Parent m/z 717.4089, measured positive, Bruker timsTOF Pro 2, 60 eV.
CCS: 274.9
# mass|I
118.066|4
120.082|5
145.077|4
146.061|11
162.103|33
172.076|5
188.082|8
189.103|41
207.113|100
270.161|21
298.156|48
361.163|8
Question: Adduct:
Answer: [2M+H]+
Question: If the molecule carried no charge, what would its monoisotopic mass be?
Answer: 358.2005
Question: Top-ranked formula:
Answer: C19H26N4O3
Question: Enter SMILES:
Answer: Cc1c(NCc2noc(C3CCCCC3)n2)cccc1C(=O)NCCO
Question: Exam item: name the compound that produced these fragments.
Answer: 3-{[(5-cyclohexyl-1,2,4-oxadiazol-3-yl)methyl]amino}-N-(2-hydroxyethyl)-2-methylbenzamide
